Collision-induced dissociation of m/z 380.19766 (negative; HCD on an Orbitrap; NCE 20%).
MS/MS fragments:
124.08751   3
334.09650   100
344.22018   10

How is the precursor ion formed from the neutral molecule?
[M+Cl]-
Which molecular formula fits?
C17H27N7O
For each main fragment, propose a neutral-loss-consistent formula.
344.22018 C17H26N7O-
What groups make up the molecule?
urea, piperidine, pyrazole
SMILES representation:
CCCn1nccc1NC(=O)NC1CCCN(c2cc(C)nn2C)C1
